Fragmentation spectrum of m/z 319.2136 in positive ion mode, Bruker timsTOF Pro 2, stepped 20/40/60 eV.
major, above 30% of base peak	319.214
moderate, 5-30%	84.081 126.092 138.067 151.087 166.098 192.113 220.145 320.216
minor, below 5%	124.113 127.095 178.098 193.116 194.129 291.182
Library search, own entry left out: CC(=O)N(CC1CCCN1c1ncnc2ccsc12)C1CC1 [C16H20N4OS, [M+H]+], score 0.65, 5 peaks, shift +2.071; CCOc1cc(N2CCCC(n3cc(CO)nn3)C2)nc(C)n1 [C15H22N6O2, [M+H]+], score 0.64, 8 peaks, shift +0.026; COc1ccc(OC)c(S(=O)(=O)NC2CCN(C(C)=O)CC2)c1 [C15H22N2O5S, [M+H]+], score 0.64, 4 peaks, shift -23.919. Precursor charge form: [M+H]+. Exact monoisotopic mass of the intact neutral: 318.2056. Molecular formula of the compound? C17H26N4O2. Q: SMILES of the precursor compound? CCOc1cc(N2CCCC2CN(C(C)=O)C2CC2)nc(C)n1.
